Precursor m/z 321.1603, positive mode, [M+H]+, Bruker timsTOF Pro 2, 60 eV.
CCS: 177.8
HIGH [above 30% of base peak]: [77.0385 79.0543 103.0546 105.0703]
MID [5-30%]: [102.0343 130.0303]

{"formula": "C20H20N2O2", "smiles": "N#Cc1ccc(C(=O)N(CCc2ccccc2)C2CCOC2)cc1"}
